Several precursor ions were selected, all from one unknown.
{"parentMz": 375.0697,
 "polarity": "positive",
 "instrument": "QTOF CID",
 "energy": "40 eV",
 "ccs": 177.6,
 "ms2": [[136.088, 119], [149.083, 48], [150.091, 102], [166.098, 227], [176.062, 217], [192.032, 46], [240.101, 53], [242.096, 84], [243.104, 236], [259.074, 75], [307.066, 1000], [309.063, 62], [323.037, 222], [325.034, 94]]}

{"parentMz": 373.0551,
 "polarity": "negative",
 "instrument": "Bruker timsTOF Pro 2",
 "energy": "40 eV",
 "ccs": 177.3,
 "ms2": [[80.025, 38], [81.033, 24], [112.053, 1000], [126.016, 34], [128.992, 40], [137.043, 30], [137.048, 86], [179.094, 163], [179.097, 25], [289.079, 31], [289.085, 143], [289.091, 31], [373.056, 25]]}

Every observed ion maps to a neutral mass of 374.0624 from 375.0697 as [M+H]+, 374.0624 from 373.0551 as [M-H]-.
What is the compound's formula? C14H16ClFN4O3S. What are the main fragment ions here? from the [M+H]+ precursor, 323.037 C13H12ClN4O2S+; 307.066 C13H12FN4O2S+. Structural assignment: COCc1nc2n(n1)CCCC2NS(=O)(=O)c1c(F)cccc1Cl. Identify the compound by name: 2-chloro-6-fluoro-N-[2-(methoxymethyl)-5H,6H,7H,8H-[1,2,4]triazolo[1,5-a]pyridin-8-yl]benzene-1-sulfonamide.
